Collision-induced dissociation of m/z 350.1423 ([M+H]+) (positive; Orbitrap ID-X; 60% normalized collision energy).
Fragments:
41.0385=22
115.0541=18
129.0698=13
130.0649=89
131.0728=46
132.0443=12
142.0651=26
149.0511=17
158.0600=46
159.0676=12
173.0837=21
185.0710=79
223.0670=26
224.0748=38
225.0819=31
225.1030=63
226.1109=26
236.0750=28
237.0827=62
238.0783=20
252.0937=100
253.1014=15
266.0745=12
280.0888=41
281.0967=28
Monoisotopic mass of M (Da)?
349.1339
State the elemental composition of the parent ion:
C19H17FN5O+
Fragmentation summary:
280.0888 C16H11FN3O+; 252.0937 C15H11FN3+; 158.0600 C10H8NO+; 142.0651 C10H8N+; 130.0649 C9H8N+
Suggest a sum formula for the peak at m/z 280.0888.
C16H11FN3O+
The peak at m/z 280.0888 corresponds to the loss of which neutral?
C3H6N2
Which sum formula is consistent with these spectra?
C19H16FN5O
Calc. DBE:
14
List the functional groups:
lactam, benzene ring, pyridine, aryl fluoride
Molecule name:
CFMTI
Deduced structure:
Cc1c(-c2ccc3c(c2)CN(C2CC2)C3=O)nnn1-c1cccnc1F
